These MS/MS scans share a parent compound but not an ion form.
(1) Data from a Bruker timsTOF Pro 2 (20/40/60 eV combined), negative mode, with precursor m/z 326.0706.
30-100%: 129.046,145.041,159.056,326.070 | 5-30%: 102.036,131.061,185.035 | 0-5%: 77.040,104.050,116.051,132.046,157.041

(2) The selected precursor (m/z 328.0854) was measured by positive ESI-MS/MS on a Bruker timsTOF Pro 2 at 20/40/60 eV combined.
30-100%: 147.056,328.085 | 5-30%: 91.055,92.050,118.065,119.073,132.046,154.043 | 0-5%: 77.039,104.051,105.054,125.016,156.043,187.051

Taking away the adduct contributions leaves 327.0779 from 326.0706 as [M-H]-; 327.0781 from 328.0854 as [M+H]+.
1. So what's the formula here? C17H14ClN3O2
2. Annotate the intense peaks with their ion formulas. from the [M+H]+ precursor, 154.043 C8H9ClN+; 147.056 C8H7N2O+; 132.046 C8H6NO+; 119.073 C8H9N+; 92.050 C6H6N+
3. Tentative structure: Cc1c(Cl)cccc1NC(=O)Cn1ncc(=O)c2ccccc21
4. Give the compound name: N-(3-chloro-2-methylphenyl)-2-(4-oxo-1,4-dihydrocinnolin-1-yl)acetamide
